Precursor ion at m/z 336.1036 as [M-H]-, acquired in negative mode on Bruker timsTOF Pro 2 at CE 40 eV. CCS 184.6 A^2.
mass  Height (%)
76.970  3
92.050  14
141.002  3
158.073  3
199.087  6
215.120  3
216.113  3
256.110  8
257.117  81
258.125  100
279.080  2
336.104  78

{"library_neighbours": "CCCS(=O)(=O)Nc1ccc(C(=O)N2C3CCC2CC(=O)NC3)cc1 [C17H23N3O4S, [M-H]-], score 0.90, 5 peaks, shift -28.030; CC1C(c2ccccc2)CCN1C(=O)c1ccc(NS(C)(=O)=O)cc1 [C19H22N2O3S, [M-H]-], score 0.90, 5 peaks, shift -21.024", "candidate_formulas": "C15H19N3O4S (+3.7 ppm), C13H22ClFN3O2P (-4.0 ppm), C9H19ClF3N5O3 (-5.9 ppm); 67 CHNOPSFCl formulas within 10 ppm", "formula": "C15H19N3O4S", "fragments": "258.125 C14H16N3O2-; 257.117 C14H15N3O2-; 256.110 C14H14N3O2-; 216.113 C12H14N3O-; 199.087 C12H11N2O-; 92.050 C6H6N-", "smiles": "CS(=O)(=O)Nc1ccc(C(=O)N2C3CCC2CC(=O)NC3)cc1"}
